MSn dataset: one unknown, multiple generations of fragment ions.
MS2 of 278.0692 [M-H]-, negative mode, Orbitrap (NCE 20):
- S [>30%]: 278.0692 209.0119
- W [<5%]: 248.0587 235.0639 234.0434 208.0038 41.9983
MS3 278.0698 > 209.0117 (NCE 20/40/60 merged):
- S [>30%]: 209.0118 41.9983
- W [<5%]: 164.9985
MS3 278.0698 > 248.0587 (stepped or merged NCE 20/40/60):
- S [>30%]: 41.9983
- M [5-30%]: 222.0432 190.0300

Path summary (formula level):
C13H13ClN3O2- -(CH2O)-> C12H11ClN3O-
formula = C13H14ClN3O2
class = Benzenoids > Benzene and substituted derivatives > Halobenzenes
smiles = N1(c2ccc(Cl)cc2)CC(N2CCOCC2)=NC1=O
name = Imepitoin
